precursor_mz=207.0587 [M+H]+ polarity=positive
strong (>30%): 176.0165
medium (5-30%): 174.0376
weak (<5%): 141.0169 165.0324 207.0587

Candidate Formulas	C4H9F3N2O4 (-0.1 ppm), C10H10N2OS (+0.2 ppm), C9H12ClFO2 (+2.1 ppm), C8H12FO3P (+3.0 ppm)
Formula	C10H10N2OS
Neutral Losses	CH5N (methylamine) to 176.0165
Smiles	c1ccn(-c2ccsc2C(=O)NC)c1
Instrument	Orbitrap ID-X
Collision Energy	NCE 15%
